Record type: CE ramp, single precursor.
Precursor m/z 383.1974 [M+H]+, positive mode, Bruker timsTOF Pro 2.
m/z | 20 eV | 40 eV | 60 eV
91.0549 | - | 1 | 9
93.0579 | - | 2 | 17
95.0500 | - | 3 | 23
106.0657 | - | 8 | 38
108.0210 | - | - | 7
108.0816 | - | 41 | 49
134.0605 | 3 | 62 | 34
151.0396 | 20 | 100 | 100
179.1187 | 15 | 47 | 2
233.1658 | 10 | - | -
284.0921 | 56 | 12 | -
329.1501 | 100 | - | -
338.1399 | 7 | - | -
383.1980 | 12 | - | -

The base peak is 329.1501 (C18H21N2O4+) when the collision energy is low and 151.0396 (C8H7O3+) when it is high.
Note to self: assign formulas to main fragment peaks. 329.1501 C18H21N2O4+, 284.0921 C16H14NO4+, 179.1187 C10H15N2O+, 151.0396 C8H7O3+, 134.0605 C8H8NO+, 108.0816 C7H10N+, 106.0657 C7H8N+, 95.0500 C6H7O+
Predicted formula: C22H26N2O4
Can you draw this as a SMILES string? CCNC(=O)c1ccc(C)c(NC(=O)c2ccc(OC)cc2OCC2CC2)c1
